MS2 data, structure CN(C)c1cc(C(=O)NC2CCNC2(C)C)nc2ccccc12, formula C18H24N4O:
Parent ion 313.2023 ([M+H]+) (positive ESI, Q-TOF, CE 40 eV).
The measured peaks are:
81.0710 2
98.0973 7
130.0657 2
156.0689 5
169.0770 4
171.0925 100
189.1030 4
198.1037 18
216.1143 11
224.1188 4
228.1140 15
252.1490 2
268.1447 3
284.1763 4
295.1926 12
